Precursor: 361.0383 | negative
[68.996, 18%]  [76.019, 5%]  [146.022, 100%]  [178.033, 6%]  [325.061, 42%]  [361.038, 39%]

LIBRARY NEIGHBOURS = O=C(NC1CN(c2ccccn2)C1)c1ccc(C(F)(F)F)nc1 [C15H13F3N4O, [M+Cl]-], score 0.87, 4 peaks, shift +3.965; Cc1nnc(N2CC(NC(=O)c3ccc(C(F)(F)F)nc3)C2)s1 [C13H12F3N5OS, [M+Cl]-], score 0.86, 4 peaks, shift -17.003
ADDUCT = [M+Cl]-
CANDIDATE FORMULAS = C7H17F3N4O3S2 (-1.6 ppm), C14H15ClF4O2 (-2.4 ppm), C15H13F3N2OS (-3.6 ppm); 45 CHNOPSFCl formulas within 5 ppm
FORMULA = C15H13F3N2OS
SMILES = O=C(NCC1(c2ccsc2)CC1)c1ccc(C(F)(F)F)nc1
INSTRUMENT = Orbitrap ID-X, MSn scans merged into one pseudo-MS2
COLLISION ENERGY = NCE 15/20/40/60 merged
